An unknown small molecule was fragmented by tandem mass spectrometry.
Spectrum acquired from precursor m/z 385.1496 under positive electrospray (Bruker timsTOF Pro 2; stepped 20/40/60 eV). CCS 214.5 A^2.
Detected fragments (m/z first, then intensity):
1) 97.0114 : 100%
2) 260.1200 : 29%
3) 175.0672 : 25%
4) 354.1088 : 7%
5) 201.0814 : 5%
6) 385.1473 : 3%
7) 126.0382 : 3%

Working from [M+H]+: M = 385.1496 - 1.0073 = 384.1423 Da.
Of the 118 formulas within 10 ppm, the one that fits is C20H21FN4OS (+0.8 ppm, RDBE 12).
My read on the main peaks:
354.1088 C19H17FN3OS+, loss of methylamine (CH5N)
260.1200 C14H15FN3O+, loss of C6H7NS
201.0814 C12H10FN2+, loss of C8H12N2OS
175.0672 C10H8FN2+, loss of C10H14N2OS
Fragment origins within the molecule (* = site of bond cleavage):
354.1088 *C(=O)CC(CNCc1ccsc1)C(*)c1cnn(-c2ccc(F)cc2)c1
260.1200 *C1CC(=O)N(C)C1c1cnn(-c2ccc(F)cc2)c1
175.0672 *C(*)c1cnn(-c2ccc(F)cc2)c1
Best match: CN1C(=O)CC(CNCc2ccsc2)C1c1cnn(-c2ccc(F)cc2)c1 [C20H21FN4OS]
